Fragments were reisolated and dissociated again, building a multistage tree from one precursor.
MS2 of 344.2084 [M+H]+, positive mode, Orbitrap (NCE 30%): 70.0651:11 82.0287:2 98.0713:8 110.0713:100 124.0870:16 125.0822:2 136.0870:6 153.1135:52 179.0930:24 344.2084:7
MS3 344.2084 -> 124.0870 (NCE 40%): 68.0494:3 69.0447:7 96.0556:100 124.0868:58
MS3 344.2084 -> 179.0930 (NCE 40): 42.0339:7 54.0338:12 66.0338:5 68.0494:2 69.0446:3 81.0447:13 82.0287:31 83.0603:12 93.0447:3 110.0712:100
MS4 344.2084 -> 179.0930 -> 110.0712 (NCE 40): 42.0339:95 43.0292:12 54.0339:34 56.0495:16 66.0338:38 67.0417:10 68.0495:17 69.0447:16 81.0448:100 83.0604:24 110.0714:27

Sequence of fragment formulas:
C18H26N5O2+ -(C12H16N2O2)-> C6H10N3+
C18H26N5O2+ -(C10H15NO)-> C8H11N4O+ -(C3H3NO)-> C5H8N3+
So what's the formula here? C18H25N5O2. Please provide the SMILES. CCC(C)Oc1ccc(NC(=O)N2CCCn3nc(N)cc3C2)cc1.
